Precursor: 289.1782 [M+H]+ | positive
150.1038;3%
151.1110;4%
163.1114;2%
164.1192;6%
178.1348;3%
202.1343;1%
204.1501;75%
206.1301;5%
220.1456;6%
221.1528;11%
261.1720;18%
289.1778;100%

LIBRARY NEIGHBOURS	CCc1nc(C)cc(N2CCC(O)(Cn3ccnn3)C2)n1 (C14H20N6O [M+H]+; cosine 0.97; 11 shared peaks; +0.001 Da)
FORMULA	C14H20N6O
FRAGMENTS	220.1456 C12H18N3O+; 206.1301 C11H16N3O+; 204.1501 C12H18N3+; 164.1192 C9H14N3+; 150.1038 C8H12N3+
GROUPS	alcohol; pyrrolidine; pyrimidine
SMILES	CC(C)c1nccc(N2CCC(O)(Cn3ccnn3)C2)n1
INSTRUMENT	Bruker timsTOF Pro 2
COLLISION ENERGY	20 eV
